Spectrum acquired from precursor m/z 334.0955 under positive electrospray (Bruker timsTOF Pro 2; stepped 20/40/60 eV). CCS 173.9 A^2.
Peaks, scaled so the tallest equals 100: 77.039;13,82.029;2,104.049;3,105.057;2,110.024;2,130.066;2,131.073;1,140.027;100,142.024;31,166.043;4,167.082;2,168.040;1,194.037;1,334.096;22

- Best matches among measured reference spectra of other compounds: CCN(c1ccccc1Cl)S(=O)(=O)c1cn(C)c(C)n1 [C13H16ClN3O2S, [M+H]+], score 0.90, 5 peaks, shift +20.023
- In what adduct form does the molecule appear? [M+H]+
- Candidate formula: C16H16ClN3O3
- Annotate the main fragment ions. 166.043 C9H9ClN+, 140.027 C7H7ClN+, 77.039 C6H5+
- Any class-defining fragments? 77.039 = phenyl
- Which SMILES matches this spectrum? Cc1cc(C(=O)N(C)C2CCN(c3ccccc3Cl)C2=O)on1
